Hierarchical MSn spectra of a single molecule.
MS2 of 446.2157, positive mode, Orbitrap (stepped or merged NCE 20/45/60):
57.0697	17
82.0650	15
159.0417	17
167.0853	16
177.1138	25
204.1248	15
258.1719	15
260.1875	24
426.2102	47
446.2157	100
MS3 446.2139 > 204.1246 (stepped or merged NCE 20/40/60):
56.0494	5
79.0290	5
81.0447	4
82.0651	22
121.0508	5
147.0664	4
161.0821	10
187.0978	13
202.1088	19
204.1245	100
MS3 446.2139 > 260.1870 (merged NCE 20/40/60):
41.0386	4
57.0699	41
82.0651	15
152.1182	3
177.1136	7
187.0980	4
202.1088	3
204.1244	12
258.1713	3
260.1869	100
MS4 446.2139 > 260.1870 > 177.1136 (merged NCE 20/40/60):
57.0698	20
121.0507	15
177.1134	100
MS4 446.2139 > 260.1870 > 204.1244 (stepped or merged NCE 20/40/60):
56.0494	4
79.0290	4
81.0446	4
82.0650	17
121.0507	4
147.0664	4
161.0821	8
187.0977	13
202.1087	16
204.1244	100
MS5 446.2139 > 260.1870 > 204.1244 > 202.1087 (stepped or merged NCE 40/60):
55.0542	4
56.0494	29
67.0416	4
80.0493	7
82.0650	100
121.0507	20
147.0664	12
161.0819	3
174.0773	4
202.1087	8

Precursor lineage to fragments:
C23H27F3N5O+ -(C13H13F3O)-> C10H14N5+
C23H27F3N5O+ -(C9H5F3O)-> C14H22N5+ -(C5H9N)-> C9H13N4+
C23H27F3N5O+ -(C9H5F3O)-> C14H22N5+ -(C4H8)-> C10H14N5+ -(H2)-> C10H12N5+
Adduct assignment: [M+H]+. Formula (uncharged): C23H26F3N5O. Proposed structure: C1CN(C(=O)Cc2cccc(C(F)(F)F)c2)CCC1c1nnc2ccc(C(C)(C)C)nn12.
